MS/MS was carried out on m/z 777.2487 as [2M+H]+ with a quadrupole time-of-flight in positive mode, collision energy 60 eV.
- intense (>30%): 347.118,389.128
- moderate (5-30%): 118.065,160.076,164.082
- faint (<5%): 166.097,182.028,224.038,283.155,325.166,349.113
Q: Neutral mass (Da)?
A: 388.1205
Q: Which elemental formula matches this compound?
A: C18H20N4O4S
Q: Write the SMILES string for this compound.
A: CC(=O)N1CCc2ccc(S(=O)(=O)N3CCc4c(ncn(C)c4=O)C3)cc21
